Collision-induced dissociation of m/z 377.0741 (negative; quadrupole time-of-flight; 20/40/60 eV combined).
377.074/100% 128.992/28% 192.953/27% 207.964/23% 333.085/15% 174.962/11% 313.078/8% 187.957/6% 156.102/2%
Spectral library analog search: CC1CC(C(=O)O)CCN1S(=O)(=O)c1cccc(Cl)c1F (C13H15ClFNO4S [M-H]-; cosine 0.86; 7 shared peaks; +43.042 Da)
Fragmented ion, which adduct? [M-H]-
Chemical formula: C15H20ClFN2O4S
Functional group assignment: carboxylic acid; tertiary amine; sulfonamide; benzene ring; piperidine; aryl fluoride; aryl chloride
Best-matching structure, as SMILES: CCN(CC(=O)O)C1CCN(S(=O)(=O)c2cccc(Cl)c2F)CC1
